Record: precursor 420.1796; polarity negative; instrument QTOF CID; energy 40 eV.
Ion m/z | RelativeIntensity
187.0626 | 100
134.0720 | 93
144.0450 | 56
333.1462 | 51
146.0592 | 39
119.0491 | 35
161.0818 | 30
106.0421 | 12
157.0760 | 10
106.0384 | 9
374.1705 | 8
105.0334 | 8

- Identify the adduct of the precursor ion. [M+HCOO]-
- Give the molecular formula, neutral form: C20H21N7O
- Give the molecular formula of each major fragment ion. 187.0626 C9H7N4O-; 161.0818 C8H9N4-; 146.0592 C9H8NO-; 144.0450 C9H6NO-; 119.0491 C8H7O-
- How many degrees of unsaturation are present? 14
